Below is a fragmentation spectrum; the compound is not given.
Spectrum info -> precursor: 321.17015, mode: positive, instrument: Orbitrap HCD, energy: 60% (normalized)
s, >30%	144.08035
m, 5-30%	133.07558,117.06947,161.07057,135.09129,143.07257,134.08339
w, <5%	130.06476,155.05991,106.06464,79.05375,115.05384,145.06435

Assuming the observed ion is [M+H]+, M is 321.17015 - 1.0073 = 320.1629 Da.
We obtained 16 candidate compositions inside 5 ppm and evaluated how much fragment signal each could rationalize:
C9H18F2N10O -1.4 ppm, 93%
C14H20F4N4 +1.4 ppm, 31%
C12H17FN10 +2.2 ppm, 94%
C19H20N4O -2.6 ppm, 100%
C11H22ClFN8 -3.5 ppm, 18%
m/z 161.07057 cannot arise from C12H17FN10, but from C19H20N4O it is readily C9H9N2O+.
Consensus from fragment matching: C19H20N4O (-2.6 ppm error, RDBE 12).
With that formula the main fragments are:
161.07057 C9H9N2O+, loss of C10H12N2
144.08035 C10H10N+, loss of C9H11N3O
143.07257 C10H9N+, loss of C9H12N3O
135.09129 C8H11N2+, loss of C11H10N2O
133.07558 C8H9N2+, loss of C11H12N2O
Result: N-[2-(1H-Indol-3-yl)ethyl]-5,6,7,8-tetrahydroquinazoline-4-carboxamide | C19H20N4O | O=C(NCCc1c[nH]c2ccccc12)c1ncnc2c1CCCC2
